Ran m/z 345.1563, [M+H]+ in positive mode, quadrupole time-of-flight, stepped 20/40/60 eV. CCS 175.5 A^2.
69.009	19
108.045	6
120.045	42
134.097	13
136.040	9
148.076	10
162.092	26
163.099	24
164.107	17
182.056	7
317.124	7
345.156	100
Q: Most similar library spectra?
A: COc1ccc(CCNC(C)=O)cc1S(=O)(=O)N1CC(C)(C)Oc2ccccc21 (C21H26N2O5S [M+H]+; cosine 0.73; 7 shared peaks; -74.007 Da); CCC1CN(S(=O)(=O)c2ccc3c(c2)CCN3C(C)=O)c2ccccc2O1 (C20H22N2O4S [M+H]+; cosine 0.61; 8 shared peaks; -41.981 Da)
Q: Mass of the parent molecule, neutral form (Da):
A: 344.1485
Q: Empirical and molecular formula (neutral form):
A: C17H20N4O4
Q: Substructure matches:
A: amide, nitro, benzene ring, pyrazole
Q: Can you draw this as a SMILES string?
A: CCn1nc(C)c([N+](=O)[O-])c1C(=O)N1CC(C)(C)Oc2ccccc21
